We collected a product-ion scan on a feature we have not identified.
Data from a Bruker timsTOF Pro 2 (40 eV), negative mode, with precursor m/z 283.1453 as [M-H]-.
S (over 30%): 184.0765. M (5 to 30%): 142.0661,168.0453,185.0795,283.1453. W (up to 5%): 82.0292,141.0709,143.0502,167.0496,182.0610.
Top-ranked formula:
C17H20N2O2
Which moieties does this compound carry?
amide, benzene ring, pyridine
Any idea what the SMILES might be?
Cc1[nH]c(=O)c(C(=O)NCC(C)C)cc1-c1ccccc1
